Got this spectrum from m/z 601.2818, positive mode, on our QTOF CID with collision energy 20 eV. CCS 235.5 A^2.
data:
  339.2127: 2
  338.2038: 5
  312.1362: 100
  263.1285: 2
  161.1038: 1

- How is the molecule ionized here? [2M+Na]+
- Neutral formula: C12H23N3O3S
